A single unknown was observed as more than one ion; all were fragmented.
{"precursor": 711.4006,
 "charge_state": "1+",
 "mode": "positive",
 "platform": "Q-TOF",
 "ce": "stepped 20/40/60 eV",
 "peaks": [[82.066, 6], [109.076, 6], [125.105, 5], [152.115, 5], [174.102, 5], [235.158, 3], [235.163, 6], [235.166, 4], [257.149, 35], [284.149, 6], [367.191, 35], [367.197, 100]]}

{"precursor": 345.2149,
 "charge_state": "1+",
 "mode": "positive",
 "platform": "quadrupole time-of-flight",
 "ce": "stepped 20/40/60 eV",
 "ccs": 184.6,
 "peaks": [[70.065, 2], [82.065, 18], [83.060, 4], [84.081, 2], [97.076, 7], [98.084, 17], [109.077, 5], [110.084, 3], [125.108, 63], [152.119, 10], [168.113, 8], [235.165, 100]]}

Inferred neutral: 344.2057 from 711.4006 as [2M+Na]+, 344.2076 from 345.2149 as [M+H]+
- So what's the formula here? C16H24N8O
- Determine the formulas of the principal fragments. from the [2M+Na]+ precursor, 367.197 C16H24N8NaO+, 257.149 C11H18N6Na+, 174.102 C10H12N3+, 109.076 C6H9N2+, 82.066 C5H8N+
- Tentative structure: CC(c1nc(C2CC2)no1)N1CCN(Cc2nnnn2C2CC2)CC1
